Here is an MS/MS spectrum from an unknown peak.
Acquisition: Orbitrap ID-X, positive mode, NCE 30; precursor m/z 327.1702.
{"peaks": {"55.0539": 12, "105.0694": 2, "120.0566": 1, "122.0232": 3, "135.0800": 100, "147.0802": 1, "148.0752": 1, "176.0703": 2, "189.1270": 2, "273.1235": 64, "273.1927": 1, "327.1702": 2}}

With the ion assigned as [M+H]+, the free molecule has mass 327.1702 - 1.0073 = 326.1629.
5 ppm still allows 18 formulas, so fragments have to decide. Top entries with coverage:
C19H22N2O3 -0.4 ppm, 100%
C14H23ClN6O +2.3 ppm, 66%
C12H22N8OS -2.5 ppm, 97%
C16H23FN2O4 -3.9 ppm, 100%
Result: C19H22N2O3 (-0.4 ppm, RDBE 10). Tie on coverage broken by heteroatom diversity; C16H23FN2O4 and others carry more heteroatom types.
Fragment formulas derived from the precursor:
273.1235 C15H17N2O3+, loss of C4H6
135.0800 C9H11O+, loss of C10H12N2O2
122.0232 C6H4NO2+, loss of C13H19NO
55.0539 C4H7+, loss of C15H16N2O3
Fragmentation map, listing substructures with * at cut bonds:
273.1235 *Oc1cc(C(=O)NCCc2ccccc2OC)ccn1
135.0800 *CCc1ccccc1OC
122.0232 *Oc1cc(C(*)=O)ccn1
55.0539 *CC1CC1
Answer: C19H22N2O3, O(C)c1ccccc1CCNC(=O)c1ccnc(OCC2CC2)c1
